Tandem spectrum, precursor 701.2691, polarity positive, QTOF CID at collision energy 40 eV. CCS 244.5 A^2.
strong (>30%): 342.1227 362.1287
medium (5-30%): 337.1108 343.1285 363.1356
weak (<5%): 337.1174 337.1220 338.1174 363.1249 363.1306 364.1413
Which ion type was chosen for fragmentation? [2M+Na]+. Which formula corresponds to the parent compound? C16H19F2N3O3. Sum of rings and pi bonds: 8.
